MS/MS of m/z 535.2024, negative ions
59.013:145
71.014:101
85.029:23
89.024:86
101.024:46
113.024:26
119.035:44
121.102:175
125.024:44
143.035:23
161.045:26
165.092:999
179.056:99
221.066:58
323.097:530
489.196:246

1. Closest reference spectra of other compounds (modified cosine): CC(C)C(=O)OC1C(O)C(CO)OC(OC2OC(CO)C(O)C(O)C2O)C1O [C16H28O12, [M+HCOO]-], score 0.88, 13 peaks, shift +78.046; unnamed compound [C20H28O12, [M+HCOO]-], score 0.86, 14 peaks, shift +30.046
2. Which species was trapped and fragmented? [M+HCOO]-
3. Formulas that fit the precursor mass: C23H33ClF2N2O5 (-0.8 ppm), C16H27FN10O7 (-1.3 ppm), C22H34O12 (-1.7 ppm), C19H40ClN2O6PS (+1.8 ppm); 141 CHNOPSFCl formulas within 5 ppm
4. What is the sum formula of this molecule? C22H34O12
5. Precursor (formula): C23H35O14-
6. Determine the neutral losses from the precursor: CH2O2 (formic acid from the adduct) to 489.196
7. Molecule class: Carbohydrates and carbohydrate conjugates
8. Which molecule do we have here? jasminoside R
9. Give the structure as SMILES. CC1=C(C(=O)OC2OC(COC3OC(CO)C(O)C(O)C3O)C(O)C(O)C2O)C(C)(C)CC=C1
10. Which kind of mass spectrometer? Orbitrap ID-X
11. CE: NCE 15/20/60 merged
